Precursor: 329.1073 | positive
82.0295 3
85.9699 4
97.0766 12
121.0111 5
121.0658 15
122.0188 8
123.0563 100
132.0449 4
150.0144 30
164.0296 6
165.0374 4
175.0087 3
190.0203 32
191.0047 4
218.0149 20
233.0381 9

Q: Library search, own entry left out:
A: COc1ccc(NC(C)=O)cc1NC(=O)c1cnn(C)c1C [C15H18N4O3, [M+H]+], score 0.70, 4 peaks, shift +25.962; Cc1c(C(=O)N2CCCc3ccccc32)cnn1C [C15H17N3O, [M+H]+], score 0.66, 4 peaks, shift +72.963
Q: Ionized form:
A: [M+H]+
Q: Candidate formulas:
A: C16H16N4O2S (+1.9 ppm), C8H17F5N4O2S (+2.4 ppm), C14H21N2O3PS (-3.1 ppm), C11H22FN2O4PS (-6.6 ppm), C10H18ClF5N2O2 (+7.1 ppm); 72 CHNOPSFCl formulas within 10 ppm
Q: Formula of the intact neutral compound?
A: C16H16N4O2S
Q: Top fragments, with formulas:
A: 218.0149 C10H6N2O2S+, 190.0203 C9H6N2OS+, 123.0563 C6H7N2O+
Q: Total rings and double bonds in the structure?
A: 11
Q: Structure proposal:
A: COc1ccc(-c2csc(NC(=O)c3cc(C)nn3C)n2)cc1
Q: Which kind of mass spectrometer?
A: Bruker timsTOF Pro 2
Q: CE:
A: 60 eV
Q: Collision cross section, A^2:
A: 182.7
